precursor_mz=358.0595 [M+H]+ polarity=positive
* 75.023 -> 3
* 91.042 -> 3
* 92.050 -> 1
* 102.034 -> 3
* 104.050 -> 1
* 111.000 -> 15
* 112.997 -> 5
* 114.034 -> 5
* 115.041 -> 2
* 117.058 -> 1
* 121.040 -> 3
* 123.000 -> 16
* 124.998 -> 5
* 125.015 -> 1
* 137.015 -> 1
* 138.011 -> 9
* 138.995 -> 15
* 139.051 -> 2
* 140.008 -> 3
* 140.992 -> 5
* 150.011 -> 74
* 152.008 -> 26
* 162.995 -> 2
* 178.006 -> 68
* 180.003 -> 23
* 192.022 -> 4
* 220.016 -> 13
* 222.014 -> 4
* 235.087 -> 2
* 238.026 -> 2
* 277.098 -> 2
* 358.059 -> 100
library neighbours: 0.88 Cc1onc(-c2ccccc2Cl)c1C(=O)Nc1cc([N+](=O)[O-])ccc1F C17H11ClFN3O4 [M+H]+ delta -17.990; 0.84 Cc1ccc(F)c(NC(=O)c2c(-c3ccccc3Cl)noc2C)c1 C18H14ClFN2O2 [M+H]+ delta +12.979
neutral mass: 357.0516
candidate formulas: C17H12ClN3O4 (+1.7 ppm), C16H7N9S (-6.4 ppm), C13H8ClN9O2 (+9.2 ppm); 130 CHNOPSFCl formulas within 10 ppm
formula: C17H12ClN3O4
groups: amide, nitro, benzene ring, aryl chloride
smiles: Cc1onc(-c2ccccc2Cl)c1C(=O)Nc1ccccc1[N+](=O)[O-]
instrument: Bruker timsTOF Pro 2
collision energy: stepped 20/40/60 eV
ccs: 174.8
